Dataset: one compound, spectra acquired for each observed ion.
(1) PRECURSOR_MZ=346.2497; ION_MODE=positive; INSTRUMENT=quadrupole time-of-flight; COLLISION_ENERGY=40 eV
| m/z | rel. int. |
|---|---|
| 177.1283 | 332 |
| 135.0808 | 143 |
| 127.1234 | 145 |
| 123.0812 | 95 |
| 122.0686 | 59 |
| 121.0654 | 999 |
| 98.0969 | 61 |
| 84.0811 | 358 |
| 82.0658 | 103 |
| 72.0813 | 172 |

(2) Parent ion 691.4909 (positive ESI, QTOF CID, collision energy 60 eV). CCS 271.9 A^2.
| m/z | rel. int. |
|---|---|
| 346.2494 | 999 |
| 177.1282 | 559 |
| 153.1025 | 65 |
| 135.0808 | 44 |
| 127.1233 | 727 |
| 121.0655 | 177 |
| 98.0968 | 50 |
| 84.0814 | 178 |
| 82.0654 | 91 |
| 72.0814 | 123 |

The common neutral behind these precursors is 345.2424 from 346.2497 as [M+H]+, 345.2418 from 691.4909 as [2M+H]+.
1. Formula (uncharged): C20H31N3O2
2. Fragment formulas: from the [2M+H]+ precursor, 346.2494 C20H32N3O2+; 177.1282 C12H17O+; 127.1233 C7H15N2+; 121.0655 C8H9O+; 84.0814 C5H10N+
3. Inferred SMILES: Cc1ccc(CNC(=O)N2CCN3CCC2CC3)c(OCC(C)C)c1
